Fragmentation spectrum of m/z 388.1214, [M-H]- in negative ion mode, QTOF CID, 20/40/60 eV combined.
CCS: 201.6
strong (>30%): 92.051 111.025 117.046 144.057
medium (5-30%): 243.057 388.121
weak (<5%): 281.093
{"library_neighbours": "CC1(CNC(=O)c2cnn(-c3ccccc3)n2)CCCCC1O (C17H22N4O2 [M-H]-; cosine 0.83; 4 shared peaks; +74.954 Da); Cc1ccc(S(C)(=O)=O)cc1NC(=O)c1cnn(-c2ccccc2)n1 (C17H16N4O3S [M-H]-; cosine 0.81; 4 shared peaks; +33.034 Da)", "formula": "C21H16FN5O2", "smiles": "O=C(NCc1cccnc1Oc1cccc(F)c1)c1cnn(-c2ccccc2)n1"}
